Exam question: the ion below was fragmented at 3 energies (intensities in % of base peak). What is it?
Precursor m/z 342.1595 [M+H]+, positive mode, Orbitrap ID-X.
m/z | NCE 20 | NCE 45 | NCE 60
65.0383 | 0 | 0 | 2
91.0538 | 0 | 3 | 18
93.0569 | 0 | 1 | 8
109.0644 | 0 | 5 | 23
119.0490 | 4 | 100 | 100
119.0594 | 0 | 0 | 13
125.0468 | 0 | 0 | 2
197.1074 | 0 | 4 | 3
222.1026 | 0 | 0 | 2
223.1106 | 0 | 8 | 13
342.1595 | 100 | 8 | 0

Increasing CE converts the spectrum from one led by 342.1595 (C22H20N3O+) to one led by 119.0490 (C8H7O+).
Annotated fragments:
119.0490 C8H7O+, 91.0538 C7H7+
So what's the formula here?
C22H19N3O
SMILES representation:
Cc1cccc(C(=O)Nc2c(-c3ccccc3)nc3cc(C)ccn23)c1
